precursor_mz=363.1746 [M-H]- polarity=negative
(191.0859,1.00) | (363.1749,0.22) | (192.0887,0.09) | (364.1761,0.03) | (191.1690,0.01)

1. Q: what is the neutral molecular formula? C19H28N2O3S
2. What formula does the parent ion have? C19H27N2O3S-
3. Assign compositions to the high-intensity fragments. 191.0859 C7H15N2O2S-
4. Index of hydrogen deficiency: 7
5. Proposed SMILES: CS(=O)(=O)NCC1CCCCN1C(=O)Cc1ccc2c(c1)CCCC2
6. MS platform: Bruker timsTOF Pro 2
7. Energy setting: 20 eV
8. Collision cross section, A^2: 191.0
